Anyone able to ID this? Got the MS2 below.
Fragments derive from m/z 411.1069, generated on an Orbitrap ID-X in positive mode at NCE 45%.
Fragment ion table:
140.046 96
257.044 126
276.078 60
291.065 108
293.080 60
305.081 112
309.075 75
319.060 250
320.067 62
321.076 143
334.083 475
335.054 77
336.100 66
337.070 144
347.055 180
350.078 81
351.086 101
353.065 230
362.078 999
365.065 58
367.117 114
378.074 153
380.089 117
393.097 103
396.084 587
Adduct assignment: [M+H]+. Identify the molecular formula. C22H18O8. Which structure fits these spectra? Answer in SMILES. COc1cc(-c2c3c(c(O)c4cc5c(cc24)OCO5)COC3=O)cc(OC)c1OC. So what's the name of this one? Dehydropodophyllotoxin.
